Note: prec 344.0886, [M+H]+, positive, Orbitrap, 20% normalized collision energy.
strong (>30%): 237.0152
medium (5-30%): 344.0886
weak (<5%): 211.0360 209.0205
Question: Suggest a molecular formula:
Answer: C17H17N3OS2
Question: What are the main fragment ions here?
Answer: 237.0152 C10H9N2OS2+
Question: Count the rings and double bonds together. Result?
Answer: 11
Question: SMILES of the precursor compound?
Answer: Cc1ccccc1NC(=O)CSc1ncnc2sc(C)c(C)c12
